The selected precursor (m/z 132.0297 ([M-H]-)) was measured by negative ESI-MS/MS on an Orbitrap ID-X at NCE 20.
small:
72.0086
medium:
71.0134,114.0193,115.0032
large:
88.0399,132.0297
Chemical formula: C4H7NO4. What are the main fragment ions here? 115.0032 C4H3O4-, 88.0399 C3H6NO2-, 71.0134 C3H3O2-. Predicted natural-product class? Amino acids and Peptides / Small peptides. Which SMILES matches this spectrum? NC(CC(=O)O)C(=O)O. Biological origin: Caenorhabditis elegans, Homo sapiens, among others.
